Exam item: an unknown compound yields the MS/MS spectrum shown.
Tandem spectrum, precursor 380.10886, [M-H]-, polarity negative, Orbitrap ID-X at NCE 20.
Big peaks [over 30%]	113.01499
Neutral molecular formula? C17H20FN3O4S. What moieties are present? methoxy; sulfonamide; benzene ring; pyrimidine; aryl fluoride. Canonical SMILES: COc1cccc(S(=O)(=O)NC2CCC(Oc3ncc(F)cn3)CC2)c1.
